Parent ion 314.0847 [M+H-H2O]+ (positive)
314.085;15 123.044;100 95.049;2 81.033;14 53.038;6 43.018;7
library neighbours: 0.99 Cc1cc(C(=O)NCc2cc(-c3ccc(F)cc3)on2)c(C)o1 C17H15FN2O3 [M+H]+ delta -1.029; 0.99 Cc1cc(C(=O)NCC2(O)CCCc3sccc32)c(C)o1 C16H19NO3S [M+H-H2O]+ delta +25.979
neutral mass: 331.0878
candidate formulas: C17H17NO4S (+0.5 ppm), C20H14ClN3 (+1.1 ppm), C10H12ClF2N9 (+2.3 ppm), C12H20F3NO2S2 (-2.3 ppm); 33 CHNOPSFCl formulas within 5 ppm
formula: C17H17NO4S
groups: amide, alcohol, furan, thiophene
smiles: Cc1cc(C(=O)NCC(O)(c2ccoc2)c2cccs2)c(C)o1
instrument: Orbitrap ID-X
collision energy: NCE 15/20/60 merged
